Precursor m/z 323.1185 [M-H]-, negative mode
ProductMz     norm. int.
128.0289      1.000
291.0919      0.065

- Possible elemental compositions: C14H20N4O3S (+0.5 ppm), C14H17F5N2O (-1.0 ppm), C14H17FN4O4 (+7.4 ppm), C14H20F4N2S (-7.9 ppm); 49 CHNOPSFCl formulas within 10 ppm
- Neutral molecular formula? C14H20N4O3S
- Formula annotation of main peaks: 291.0919 C13H15N4O2S-; 128.0289 C4H6N3S-
- Which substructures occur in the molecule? methoxy; urea; furan
- Write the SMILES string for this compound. n1nc(CC)sc1NC(=O)NC(COC)c1ccc(CC)o1
- Instrument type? Bruker timsTOF Pro 2
- CE: 20/40/60 eV combined
- CCS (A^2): 195.1
